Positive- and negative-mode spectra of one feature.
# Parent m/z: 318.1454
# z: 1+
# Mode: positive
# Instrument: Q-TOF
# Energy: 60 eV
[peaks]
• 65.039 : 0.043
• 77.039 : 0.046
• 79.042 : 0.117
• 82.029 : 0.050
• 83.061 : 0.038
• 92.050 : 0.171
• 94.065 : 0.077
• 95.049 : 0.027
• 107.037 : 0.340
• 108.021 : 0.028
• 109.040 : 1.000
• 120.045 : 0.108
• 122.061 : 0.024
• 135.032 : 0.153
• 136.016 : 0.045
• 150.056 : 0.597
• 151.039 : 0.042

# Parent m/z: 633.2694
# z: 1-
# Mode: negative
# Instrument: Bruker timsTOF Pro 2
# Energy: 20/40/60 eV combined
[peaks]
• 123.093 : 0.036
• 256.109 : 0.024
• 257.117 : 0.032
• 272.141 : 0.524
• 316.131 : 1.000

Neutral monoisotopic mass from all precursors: 317.1381 from 318.1454 as [M+H]+, 317.1383 from 633.2694 as [2M-H]-.
Formula	C16H19N3O4
Fragments	from the [M+H]+ precursor, 150.056 C8H8NO2+; 135.032 C7H5NO2+; 109.040 C5H5N2O+; 107.037 C6H5NO+; 92.050 C6H6N+
Name	2-methoxy-4-[3-methyl-1-(propan-2-yl)-1H-pyrazole-4-amido]benzoic acid
Smiles	COc1cc(NC(=O)c2cn(C(C)C)nc2C)ccc1C(=O)O
